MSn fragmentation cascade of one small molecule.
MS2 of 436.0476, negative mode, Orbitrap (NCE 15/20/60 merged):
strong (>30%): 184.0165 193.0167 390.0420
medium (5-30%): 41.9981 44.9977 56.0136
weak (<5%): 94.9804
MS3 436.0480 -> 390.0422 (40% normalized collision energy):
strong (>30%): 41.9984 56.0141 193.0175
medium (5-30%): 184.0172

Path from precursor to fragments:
C19H16Cl2N3O5- -(CH2O2)-> C18H14Cl2N3O3-
- Ion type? [M+HCOO]-
- Which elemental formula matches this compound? C18H15Cl2N3O3
- Resolved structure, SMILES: n1c(-c2cccc(Cl)c2)noc1CCNC(=O)c1ccc(Cl)c(OC)c1
